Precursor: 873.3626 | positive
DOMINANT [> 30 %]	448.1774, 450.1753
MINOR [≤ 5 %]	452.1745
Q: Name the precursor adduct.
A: [2M+Na]+
Q: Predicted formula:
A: C24H28ClN3O2
Q: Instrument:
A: Bruker timsTOF Pro 2
Q: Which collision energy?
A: 20 eV
Q: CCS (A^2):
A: 289.3
